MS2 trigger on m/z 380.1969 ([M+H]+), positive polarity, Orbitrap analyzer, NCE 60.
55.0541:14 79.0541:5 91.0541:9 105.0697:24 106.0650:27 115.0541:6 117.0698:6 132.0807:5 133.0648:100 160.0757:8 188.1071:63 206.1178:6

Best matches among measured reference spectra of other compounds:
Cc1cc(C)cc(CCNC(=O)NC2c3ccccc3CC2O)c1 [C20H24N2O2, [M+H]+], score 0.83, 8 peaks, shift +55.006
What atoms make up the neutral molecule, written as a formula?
C22H25N3O3
Which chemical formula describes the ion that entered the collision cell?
C22H26N3O3+
Determine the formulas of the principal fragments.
188.1071 C12H14NO+, 133.0648 C9H9O+, 106.0650 C7H8N+
Precursor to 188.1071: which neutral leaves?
C10H12N2O2
functional_groups:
amide, alcohol, urea, benzene ring
Structure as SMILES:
O=C(NCc1cccc(NC(=O)C2CCC2)c1)NC1c2ccccc2CC1O
